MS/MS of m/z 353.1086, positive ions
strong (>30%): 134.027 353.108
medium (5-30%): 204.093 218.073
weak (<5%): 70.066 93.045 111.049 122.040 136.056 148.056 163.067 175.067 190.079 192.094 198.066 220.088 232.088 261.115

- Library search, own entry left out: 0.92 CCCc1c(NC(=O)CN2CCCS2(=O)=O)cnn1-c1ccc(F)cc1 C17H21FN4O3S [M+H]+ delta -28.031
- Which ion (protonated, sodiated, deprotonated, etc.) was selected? [M+H]+
- Monoisotopic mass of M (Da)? 352.1005
- Candidate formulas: C15H17FN4O3S (+2.2 ppm), C12H24ClF3N2S2 (-2.4 ppm), C11H22F2O8S (+2.8 ppm), C11H16N10S2 (+3.5 ppm), C10H24Cl2FN4O2P (+4.3 ppm); 109 CHNOPSFCl formulas within 10 ppm
- Neutral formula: C15H17FN4O3S
- Write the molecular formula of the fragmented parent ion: C15H18FN4O3S+
- Which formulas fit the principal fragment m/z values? 261.115 C13H14FN4O+, 218.073 C11H9FN3O+, 204.093 C11H11FN3+, 175.067 C10H8FN2+, 134.027 C4H8NO2S+, 70.066 C4H8N+
- Connectivity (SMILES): c1ccc(-n2ncc(NC(=O)CN3CCCS3(=O)=O)c2C)c(F)c1
- Instrument: Bruker timsTOF Pro 2
- Collision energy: 20/40/60 eV combined
- Collision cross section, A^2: 180.6
